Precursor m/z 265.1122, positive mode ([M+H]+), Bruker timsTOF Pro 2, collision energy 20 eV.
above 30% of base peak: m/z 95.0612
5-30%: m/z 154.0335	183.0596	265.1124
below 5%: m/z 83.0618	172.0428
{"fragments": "183.0596 C8H11N2OS+, 154.0335 C7H8NOS+, 95.0612 C5H7N2+", "formula": "C12H16N4OS", "rdbe": "7", "groups": "amide; pyrazole; thiazole", "smiles": "CC(C)c1nc(C(=O)NCc2cnn(C)c2)cs1"}
